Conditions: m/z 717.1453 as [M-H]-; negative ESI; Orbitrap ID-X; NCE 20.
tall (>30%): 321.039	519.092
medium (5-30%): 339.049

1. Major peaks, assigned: 519.092 C27H19O11-
2. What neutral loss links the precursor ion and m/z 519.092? C9H10O5
3. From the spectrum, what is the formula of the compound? C36H30O16
4. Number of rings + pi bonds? 22
5. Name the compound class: Phenylpropanoids and polyketides > 2-arylbenzofuran flavonoids
6. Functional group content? carboxylic acid; ester; phenol; benzene ring
7. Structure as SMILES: Oc1ccc(C=CC(=O)OC(Cc2ccc(O)c(O)c2)C(=O)O)c2c1OC(c1ccc(O)c(O)c1)C2C(=O)OC(Cc1ccc(O)c(O)c1)C(=O)O
8. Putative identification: Salvianolic acid B
